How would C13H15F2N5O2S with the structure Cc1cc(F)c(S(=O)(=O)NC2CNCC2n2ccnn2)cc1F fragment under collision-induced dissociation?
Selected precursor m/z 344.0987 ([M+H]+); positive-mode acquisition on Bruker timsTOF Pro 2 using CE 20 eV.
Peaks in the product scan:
- Large, >30%: 125.0952, 83.0609 [C4H7N2+], 344.0992 [C13H16F2N5O2S+], 140.0823
- Medium, 5-30%: 82.0532 [C4H6N2+], 316.0932, 68.0502 [C4H6N+], 98.0844, 190.9977 [C7H5F2O2S+]
- Small, <5%: 97.0403, 273.0513 [C11H11F2N2O2S+], 124.0871 [C6H10N3+], 95.0610, 109.0767, 81.0454, 110.0721, 112.0871, 96.0689
CCS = 174.9
